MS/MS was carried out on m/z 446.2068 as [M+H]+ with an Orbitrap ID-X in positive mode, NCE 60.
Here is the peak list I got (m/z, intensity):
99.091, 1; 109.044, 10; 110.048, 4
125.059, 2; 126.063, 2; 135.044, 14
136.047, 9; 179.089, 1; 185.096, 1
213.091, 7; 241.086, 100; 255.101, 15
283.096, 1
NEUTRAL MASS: 445.2002
FORMULA: C26H27N3O4
CLASS: Coumarins and derivatives
SMILES: Cc1oc2cc3oc(=O)c(CCC(=O)N4CCN(c5ccccn5)CC4)c(C)c3cc2c1C
